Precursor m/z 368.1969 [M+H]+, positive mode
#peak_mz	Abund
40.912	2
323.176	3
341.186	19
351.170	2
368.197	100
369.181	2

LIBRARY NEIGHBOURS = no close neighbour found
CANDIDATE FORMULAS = C21H25N3O3 (+0.1 ppm), C17H29F3NO2P (+2.2 ppm), C18H26FN3O4 (-3.0 ppm), C19H30NO4P (-4.4 ppm), C21H28ClF2N (+4.9 ppm); 25 CHNOPSFCl formulas within 5 ppm
FORMULA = C21H25N3O3
PRECURSOR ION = C21H26N3O3+
SMILES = Cc1nc(C)c(-c2ccc(C3CCC(CC(=O)O)CC3)cc2)nc1C(N)=O
INSTRUMENT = Orbitrap ID-X
COLLISION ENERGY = 20% (normalized)
